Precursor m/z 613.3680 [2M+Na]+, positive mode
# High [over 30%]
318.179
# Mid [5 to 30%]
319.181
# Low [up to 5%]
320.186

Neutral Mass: 295.1896
Formula: C15H25N3O3
Precursor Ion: C30H50N6NaO6+
Rdbe: 5
Instrument: Bruker timsTOF Pro 2
Collision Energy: 20/40/60 eV combined
Ccs: 246.6
